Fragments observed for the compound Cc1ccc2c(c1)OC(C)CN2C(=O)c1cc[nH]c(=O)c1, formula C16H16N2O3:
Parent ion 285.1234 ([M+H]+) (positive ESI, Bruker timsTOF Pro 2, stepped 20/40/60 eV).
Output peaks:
high (> 30 %): 285.1234 [C16H17N2O3+] 122.0244 [C6H4NO2+] 95.0375 [C5H5NO+] | mid (5–30 %): 134.0610 [C8H8NO+] 94.0295 [C5H4NO+] 163.0997 [C10H13NO+] 243.1126 [C14H15N2O2+]
CCS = 169.9
